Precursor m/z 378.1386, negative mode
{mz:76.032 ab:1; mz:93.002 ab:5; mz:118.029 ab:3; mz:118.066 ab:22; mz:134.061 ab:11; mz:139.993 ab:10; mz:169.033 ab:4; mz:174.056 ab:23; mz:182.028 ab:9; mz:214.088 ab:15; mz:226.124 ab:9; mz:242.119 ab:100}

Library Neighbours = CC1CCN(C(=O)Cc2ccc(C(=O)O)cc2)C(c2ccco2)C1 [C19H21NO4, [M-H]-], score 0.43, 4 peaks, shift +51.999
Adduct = [M-H]-
Formula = C19H25NO5S
Precursor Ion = C19H24NO5S-
Groups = carboxylic acid, amide, sulfone, benzene ring
Smiles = CCS(=O)(=O)c1ccc(C(C)NC(=O)C2(C(=O)O)CC3(CCC3)C2)cc1
Instrument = Bruker timsTOF Pro 2
Collision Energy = 60 eV
Ccs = 197.9
